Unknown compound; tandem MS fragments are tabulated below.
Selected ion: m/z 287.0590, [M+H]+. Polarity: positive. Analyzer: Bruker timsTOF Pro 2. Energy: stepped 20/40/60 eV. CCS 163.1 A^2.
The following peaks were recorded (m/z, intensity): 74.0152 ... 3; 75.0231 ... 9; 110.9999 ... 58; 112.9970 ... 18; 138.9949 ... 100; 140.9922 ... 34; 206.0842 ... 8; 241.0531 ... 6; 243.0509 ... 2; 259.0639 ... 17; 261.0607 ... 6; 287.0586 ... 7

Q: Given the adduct [M+H]+, what is the neutral mass? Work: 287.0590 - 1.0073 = 286.0517 Da.
Formula: C15H11ClN2O2, +2.9 ppm, RDBE 11 (one of 49 candidates at 10 ppm).
Given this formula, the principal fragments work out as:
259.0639 C14H12ClN2O+, loss of carbon monoxide (CO)
206.0842 C14H10N2+, loss of CH2ClO2
138.9949 C7H4ClO+, loss of C8H8N2O
110.9999 C6H4Cl+, loss of C9H8N2O2
75.0231 C6H3+, loss of C9H9ClN2O2
These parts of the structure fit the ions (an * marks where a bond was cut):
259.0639 *CN(C(=O)c1ccc(Cl)cc1)c1ccccc1N*
138.9949 *C(=O)c1ccc(Cl)cc1
110.9999 *c1ccc(Cl)cc1
Top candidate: 4-(4-chlorobenzoyl)-1,2,3,4-tetrahydroquinoxalin-2-one, C15H11ClN2O2, SMILES c1(C(=O)N2CC(=O)Nc3ccccc32)ccc(Cl)cc1
